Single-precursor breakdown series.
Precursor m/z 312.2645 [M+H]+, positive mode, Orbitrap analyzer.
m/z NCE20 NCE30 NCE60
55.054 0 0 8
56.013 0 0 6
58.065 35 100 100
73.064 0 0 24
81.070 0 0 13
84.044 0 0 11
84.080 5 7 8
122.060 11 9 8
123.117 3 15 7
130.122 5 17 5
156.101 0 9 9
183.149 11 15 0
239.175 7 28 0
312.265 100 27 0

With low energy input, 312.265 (C17H34N3O2+) is the prominent product ion; with high energy input, 58.065 (C3H8N+) is.
Q: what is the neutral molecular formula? C17H33N3O2. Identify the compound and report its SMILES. CC1CN(C(=O)NC2CC(C)(C)NC(C)(C)C2)CC(C)(C)O1. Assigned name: 2,2,6-trimethyl-N-(2,2,6,6-tetramethylpiperidin-4-yl)morpholine-4-carboxamide.
